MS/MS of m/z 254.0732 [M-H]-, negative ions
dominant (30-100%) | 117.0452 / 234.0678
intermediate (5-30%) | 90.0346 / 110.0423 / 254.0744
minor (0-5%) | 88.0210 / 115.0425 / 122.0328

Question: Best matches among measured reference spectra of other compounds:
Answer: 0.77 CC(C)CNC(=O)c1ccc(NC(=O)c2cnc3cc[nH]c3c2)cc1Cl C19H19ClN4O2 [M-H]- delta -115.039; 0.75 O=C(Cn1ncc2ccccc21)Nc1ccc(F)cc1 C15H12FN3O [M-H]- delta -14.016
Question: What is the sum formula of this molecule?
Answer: C14H10FN3O
Question: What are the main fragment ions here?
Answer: 234.0678 C14H8N3O-, 117.0452 C7H5N2-, 110.0423 C6H5FN-
Question: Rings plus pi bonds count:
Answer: 11
Question: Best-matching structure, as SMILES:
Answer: O=C(Nc1ccccc1F)c1cnn2ccccc12
Question: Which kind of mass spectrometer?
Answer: Bruker timsTOF Pro 2
Question: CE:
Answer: 20/40/60 eV combined
Question: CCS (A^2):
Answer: 155.1
